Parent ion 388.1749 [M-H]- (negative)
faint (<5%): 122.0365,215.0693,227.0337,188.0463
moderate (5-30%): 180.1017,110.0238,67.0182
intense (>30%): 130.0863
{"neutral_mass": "389.1838", "formula": "C21H27NO6", "fragments": "215.0693 C13H11O3-, 130.0863 C6H12NO2-, 122.0365 C7H6O2-, 110.0238 C5H4NO2-", "class": "Amino acids, peptides, and analogues", "name": "EiM07-28543", "smiles": "COc1ccc2c(C)c(CCC(=O)NC(CC(C)C)C(=O)O)c(=O)oc2c1C", "instrument": "Orbitrap ID-X", "collision_energy": "NCE 60"}
